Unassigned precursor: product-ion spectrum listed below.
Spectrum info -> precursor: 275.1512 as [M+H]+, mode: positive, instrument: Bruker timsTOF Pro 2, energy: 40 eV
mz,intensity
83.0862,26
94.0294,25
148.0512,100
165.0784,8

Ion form [M+H]+; neutral M computed as 275.1512 - 1.0073 = 274.1439.
Of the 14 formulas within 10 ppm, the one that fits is C14H18N4O2 (+3.5 ppm, RDBE 8).
Which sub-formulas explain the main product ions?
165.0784 C7H9N4O+, loss of C7H10O
148.0512 C7H6N3O+, loss of C7H13NO
83.0862 C6H11+, loss of C8H8N4O2
Pieces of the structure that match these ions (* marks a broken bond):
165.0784 *NCc1nc(-c2ccco2)n[nH]1
148.0512 *Cc1nc(-c2ccco2)n[nH]1
83.0862 *C1CCCCC1
The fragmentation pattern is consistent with O=C(NCc1nc(-c2ccco2)n[nH]1)C1CCCCC1, formula C14H18N4O2.
